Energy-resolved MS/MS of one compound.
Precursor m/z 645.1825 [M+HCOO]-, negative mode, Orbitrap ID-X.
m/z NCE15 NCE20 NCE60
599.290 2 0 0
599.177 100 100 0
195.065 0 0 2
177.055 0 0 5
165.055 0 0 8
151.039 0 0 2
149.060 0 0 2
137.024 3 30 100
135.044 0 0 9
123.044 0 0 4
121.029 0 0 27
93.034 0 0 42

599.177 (C30H31O13-) rules the low-energy spectrum, and 137.024 (C7H5O3-) rules the high-energy one.
Formula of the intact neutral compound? C30H32O13
Structural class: Lipids and lipid-like molecules > Prenol lipids
NP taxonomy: Terpenoids / Monoterpenoids
Identify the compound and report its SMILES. C1(O)C(O)C(COC(=O)c2ccccc2)OC(OC23CC4C5(O)CC2(C)OC(O5)C43COC(=O)c2ccc(O)cc2)C1O
Which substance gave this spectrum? Benzoyloxypaeoniflorin
